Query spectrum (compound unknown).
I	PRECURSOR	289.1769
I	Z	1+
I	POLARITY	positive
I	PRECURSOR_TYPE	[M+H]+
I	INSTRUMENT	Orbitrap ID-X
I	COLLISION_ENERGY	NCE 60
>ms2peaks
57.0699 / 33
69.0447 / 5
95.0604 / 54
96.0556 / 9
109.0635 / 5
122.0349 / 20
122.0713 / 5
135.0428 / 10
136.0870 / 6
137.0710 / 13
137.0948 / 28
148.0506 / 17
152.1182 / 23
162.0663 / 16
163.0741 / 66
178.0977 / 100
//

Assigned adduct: [M+H]+. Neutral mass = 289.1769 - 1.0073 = 288.1696 Da.
Searched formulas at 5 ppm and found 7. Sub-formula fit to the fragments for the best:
C14H28N2S2 +0.8 ppm, 23%
C14H20N6O -0.8 ppm, 100%
C13H24N2O5 +3.8 ppm, 23%
C11H21FN6O2 -4.8 ppm, 63%
C14H20N6O (-0.8 ppm, RDBE 8) gives the best fit to the product ions.
Main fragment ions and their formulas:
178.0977 C9H12N3O+, loss of C5H9N3
163.0741 C8H9N3O+, loss of C6H12N3
152.1182 C8H14N3+, loss of C6H7N3O
137.0948 C7H11N3+, loss of C7H10N3O
122.0349 C5H4N3O+, loss of C9H17N3
95.0604 C5H7N2+, loss of C9H14N4O
57.0699 C4H9+, loss of C10H12N6O; butyl cation
Fragment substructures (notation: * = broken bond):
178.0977 *C(=O)Nc1cnc(C(C)(C)C)nc1
152.1182 *Nc1cnc(C(C)(C)C)nc1
95.0604 *Cc1cnn(C)c1
57.0699 *C(C)(C)C
Identified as Cn1cc(CNC(=O)Nc2cnc(C(C)(C)C)nc2)cn1 (molecular formula C14H20N6O).
